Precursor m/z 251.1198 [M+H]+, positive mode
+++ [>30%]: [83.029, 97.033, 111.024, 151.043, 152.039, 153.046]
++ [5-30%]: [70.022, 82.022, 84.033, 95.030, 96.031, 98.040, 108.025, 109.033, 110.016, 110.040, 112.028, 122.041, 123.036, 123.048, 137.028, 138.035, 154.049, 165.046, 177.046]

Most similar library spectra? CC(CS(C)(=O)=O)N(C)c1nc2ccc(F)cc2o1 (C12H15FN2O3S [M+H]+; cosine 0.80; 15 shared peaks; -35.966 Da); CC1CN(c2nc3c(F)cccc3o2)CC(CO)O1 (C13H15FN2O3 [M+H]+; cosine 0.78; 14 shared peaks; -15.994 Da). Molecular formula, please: C13H15FN2O2. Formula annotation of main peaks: 165.046 C8H6FN2O+, 153.046 C7H6FN2O+, 152.039 C7H5FN2O+, 138.035 C7H5FNO+, 123.036 C6H4FN2+. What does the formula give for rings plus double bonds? 7. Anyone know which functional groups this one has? benzene ring, morpholine, aryl fluoride. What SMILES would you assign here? CC1CN(c2nc3cc(F)ccc3o2)C(C)CO1. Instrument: Bruker timsTOF Pro 2. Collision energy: 60 eV. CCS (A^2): 154.8.
